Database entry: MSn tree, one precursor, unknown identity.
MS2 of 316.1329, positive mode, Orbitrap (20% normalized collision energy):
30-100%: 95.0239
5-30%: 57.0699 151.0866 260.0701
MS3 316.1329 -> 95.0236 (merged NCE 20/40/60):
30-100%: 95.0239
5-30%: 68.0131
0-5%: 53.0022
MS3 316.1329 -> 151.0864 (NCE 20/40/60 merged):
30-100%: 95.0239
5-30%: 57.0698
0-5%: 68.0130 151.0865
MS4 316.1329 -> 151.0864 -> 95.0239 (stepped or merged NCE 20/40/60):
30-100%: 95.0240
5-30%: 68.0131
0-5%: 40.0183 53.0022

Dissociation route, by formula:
C13H22N3O4S+ -(C9H19NO3S)-> C4H3N2O+
C13H22N3O4S+ -(C5H11NO3S)-> C8H11N2O+ -(C4H8)-> C4H3N2O+
What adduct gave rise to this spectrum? [M+H]+. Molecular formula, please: C13H21N3O4S. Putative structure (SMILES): C1(S(=O)(=O)NC(=O)c2cnn(C(C)(C)C)c2)CCCOC1. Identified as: 1-tert-butyl-N-(oxane-3-sulfonyl)-1H-pyrazole-4-carboxamide.
